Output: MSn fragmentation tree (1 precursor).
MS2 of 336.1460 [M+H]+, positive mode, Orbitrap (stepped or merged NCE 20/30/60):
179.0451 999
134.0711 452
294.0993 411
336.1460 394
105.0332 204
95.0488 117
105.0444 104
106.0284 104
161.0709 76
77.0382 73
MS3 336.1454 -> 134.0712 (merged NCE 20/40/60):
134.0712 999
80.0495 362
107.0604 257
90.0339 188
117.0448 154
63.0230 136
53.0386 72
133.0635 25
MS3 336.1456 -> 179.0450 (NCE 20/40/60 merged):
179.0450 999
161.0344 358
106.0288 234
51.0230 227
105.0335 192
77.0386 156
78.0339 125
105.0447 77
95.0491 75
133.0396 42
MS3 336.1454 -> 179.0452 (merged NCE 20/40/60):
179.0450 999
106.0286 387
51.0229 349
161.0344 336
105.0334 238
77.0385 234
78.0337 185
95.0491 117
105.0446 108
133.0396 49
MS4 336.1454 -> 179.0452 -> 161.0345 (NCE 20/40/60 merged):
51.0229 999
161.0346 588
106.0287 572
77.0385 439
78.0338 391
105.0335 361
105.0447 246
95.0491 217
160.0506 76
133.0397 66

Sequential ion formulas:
C18H18N5O2+ -(C11H10N2O2)-> C7H8N3+
Assigned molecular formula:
C18H17N5O2
Deduced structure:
c1coc(-c2cc(C(=O)Nc3ccc4cnn(C(C)C)c4c3)n[nH]2)c1
Any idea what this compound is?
5-(furan-2-yl)-N-[1-(propan-2-yl)-1H-indazol-6-yl]-1H-pyrazole-3-carboxamide
